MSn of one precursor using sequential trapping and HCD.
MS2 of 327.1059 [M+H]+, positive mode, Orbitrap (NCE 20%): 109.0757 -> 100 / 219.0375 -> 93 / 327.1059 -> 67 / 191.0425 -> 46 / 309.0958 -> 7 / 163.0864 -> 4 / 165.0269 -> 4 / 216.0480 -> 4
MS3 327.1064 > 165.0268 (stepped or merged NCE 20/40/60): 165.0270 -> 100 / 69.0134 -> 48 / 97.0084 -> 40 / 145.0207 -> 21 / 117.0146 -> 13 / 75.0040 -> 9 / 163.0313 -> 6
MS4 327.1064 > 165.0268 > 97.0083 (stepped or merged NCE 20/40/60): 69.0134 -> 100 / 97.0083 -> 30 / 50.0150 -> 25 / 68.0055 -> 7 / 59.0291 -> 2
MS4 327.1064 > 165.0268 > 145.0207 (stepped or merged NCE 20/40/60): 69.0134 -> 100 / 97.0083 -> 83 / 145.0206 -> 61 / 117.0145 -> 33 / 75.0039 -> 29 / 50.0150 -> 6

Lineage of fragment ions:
C14H14F3N4O2+ -(C9H10N2O)-> C5H4F3N2O+ -(FH)-> C5H3F2N2O+
Neutral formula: C14H13F3N4O2. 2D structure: Cc1ccc(NC(=O)C(C)n2nc(C(F)(F)F)ccc2=O)nc1.
